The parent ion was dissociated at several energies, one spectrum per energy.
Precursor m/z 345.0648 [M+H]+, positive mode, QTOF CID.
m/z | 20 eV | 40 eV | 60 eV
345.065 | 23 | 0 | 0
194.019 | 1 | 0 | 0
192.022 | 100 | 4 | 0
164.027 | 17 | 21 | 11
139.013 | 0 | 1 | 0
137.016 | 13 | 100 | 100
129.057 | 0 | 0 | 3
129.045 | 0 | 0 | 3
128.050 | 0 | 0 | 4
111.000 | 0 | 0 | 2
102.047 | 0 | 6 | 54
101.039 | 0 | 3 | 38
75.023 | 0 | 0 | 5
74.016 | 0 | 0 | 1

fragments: 192.022 C10H7ClNO+; 164.027 C9H7ClN+
formula: C17H13ClN2O4
smiles: COC(=O)c1ccc(=O)n(Cc2coc(-c3cccc(Cl)c3)n2)c1
name: methyl 1-{[2-(3-chlorophenyl)-1,3-oxazol-4-yl]methyl}-6-oxo-1,6-dihydropyridine-3-carboxylate
